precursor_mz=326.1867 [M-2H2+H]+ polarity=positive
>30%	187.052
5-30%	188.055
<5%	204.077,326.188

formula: C19H27N3O2
smiles: CCC1CN(C(=O)Cc2c[nH]c3ccc(OC)cc23)CC1N(C)C
name: 1-[3-(dimethylamino)-4-ethylpyrrolidin-1-yl]-2-(5-methoxy-1H-indol-3-yl)ethan-1-one
instrument: Bruker timsTOF Pro 2
collision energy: 20 eV
ccs: 260.1
